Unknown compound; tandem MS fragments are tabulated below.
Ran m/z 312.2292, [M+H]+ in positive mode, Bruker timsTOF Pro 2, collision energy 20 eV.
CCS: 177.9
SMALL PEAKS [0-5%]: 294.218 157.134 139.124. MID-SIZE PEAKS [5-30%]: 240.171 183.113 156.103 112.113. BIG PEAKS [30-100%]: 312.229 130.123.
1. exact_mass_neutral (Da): 311.2209
2. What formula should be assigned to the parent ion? C16H30N3O3+
3. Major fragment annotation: 183.113 C9H15N2O2+, 156.103 C8H14NO2+, 130.123 C7H16NO+
4. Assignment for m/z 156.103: C8H14NO2+
5. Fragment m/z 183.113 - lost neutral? C7H15NO
6. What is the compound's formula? C16H29N3O3
7. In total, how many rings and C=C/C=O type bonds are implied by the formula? 4
8. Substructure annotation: amide, urea, piperidine, morpholine
9. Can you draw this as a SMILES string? CC(=O)N1CCC(CNC(=O)N2CC(C)OC(C)(C)C2)CC1
